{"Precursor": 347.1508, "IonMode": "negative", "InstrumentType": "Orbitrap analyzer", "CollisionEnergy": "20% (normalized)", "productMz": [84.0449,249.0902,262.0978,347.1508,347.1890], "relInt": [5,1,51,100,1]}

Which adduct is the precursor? [M-H]-
What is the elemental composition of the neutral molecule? C20H20N4O2
Resolved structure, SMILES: O=C(NC(CN1CCCC1=O)c1ccccc1)c1cccc2cn[nH]c12
What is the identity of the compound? N-[2-(2-oxopyrrolidin-1-yl)-1-phenylethyl]-1H-indazole-7-carboxamide
